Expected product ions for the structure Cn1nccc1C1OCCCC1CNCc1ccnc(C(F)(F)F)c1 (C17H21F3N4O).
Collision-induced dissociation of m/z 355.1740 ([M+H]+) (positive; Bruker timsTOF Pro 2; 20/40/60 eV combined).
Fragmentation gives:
- large: 167.119 [C9H15N2O+]; 160.038 [C7H5F3N+]; 189.064 [C8H8F3N2+]; 355.175 [C17H22F3N4O+]
- medium: 95.061; 176.056 [C7H7F3N2+]
